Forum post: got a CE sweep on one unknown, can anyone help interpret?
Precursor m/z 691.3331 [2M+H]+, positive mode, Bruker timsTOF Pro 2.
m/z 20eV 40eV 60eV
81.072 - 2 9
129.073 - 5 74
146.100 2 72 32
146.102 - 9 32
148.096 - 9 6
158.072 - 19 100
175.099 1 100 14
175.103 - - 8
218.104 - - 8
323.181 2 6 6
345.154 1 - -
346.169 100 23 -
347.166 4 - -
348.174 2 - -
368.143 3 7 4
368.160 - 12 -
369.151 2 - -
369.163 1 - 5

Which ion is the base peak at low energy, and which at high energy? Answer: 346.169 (C17H24N5OS+) and 158.072 (C9H8N3+), respectively.
Propose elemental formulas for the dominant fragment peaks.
346.169 C17H24N5OS+; 175.099 C9H11N4+; 158.072 C9H8N3+; 146.100 C7H16NS+; 129.073 C7H13S+
Q: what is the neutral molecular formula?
C17H23N5OS
Molecule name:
3-[2-(methylsulfanyl)cyclohexyl]-1-{[3-(1H-1,2,4-triazol-1-yl)phenyl]methyl}urea
Give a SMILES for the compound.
CSC1CCCCC1NC(=O)NCc1cccc(-n2cncn2)c1
